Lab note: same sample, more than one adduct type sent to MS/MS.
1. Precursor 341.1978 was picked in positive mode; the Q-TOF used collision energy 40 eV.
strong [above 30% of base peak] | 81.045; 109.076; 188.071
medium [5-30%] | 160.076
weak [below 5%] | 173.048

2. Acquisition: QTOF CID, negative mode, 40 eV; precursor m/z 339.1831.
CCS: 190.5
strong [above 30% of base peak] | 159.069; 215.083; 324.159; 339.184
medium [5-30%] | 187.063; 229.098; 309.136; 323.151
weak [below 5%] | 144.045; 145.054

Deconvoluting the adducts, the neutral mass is 340.1905 from 341.1978 as [M+H]+, 340.1904 from 339.1831 as [M-H]-.
- what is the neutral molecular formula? C19H24N4O2
- Annotate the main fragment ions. from the [M-H]- precursor, 324.159 C18H20N4O2-, 323.151 C18H19N4O2-, 309.136 C17H17N4O2-, 229.098 C13H13N2O2-, 215.083 C12H11N2O2-
- Molecular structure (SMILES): CCN(Cc1cnn(CC)c1)C(=O)c1ccc2c(c1)C(C)(C)C(=O)N2
